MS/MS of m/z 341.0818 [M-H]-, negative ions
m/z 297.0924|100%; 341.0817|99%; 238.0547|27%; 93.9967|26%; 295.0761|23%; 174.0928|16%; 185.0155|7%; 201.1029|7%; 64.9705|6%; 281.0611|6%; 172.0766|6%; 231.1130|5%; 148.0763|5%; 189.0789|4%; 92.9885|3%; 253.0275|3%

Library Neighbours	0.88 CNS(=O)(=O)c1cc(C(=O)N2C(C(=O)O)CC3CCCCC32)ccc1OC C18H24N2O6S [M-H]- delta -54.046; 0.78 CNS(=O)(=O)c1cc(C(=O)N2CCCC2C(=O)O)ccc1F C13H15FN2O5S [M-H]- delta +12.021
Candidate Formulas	C20H16F2OS (+0.2 ppm), C14H18N2O6S (+1.5 ppm), C9H20Cl2N8S (-5.2 ppm), C11H19ClF4O5 (+9.8 ppm); 104 CHNOPSFCl formulas within 10 ppm
Formula	C14H18N2O6S
Rdbe	7
Smiles	c1(S(=O)(=O)NC)cc(C(=O)N(CC(=O)O)C2CC2)ccc1OC
Instrument	Bruker timsTOF Pro 2
Collision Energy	20/40/60 eV combined
Ccs	172.3
